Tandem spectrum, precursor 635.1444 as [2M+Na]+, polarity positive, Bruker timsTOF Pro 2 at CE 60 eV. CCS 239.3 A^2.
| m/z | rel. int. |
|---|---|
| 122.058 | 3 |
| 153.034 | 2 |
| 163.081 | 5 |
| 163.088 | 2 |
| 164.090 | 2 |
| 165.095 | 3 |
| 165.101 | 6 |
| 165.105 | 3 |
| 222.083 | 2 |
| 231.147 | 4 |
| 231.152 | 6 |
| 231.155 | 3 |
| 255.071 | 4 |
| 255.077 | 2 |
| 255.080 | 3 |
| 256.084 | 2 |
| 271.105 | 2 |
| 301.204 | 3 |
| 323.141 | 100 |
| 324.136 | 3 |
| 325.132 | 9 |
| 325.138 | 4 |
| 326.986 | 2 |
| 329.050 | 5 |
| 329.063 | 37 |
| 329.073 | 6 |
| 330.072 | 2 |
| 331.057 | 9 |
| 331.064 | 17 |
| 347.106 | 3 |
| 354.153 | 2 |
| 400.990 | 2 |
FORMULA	C15H15ClN2O3
GROUPS	amide; benzene ring; furan; aryl chloride
SMILES	CN(Cc1ccccc1Cl)C(=O)CNC(=O)c1ccco1
NAME	N-[(2-chlorophenyl)methyl]-2-[(furan-2-yl)formamido]-N-methylacetamide
